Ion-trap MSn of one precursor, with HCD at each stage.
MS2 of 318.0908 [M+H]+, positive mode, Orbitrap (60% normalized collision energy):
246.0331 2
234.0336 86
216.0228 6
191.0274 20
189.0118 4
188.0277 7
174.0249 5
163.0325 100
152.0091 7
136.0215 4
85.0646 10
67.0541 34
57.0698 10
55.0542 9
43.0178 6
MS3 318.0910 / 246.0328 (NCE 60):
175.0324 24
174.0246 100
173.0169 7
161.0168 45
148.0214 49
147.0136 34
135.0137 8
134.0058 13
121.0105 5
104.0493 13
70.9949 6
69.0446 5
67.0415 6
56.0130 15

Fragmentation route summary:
C15H16N3O3S+, minus C4H8O gives C11H8N3O2S+
FORMULA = C15H15N3O3S
SMILES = Cn1c(=O)n(CC2CCCO2)c(=O)c2c3cccnc3sc21
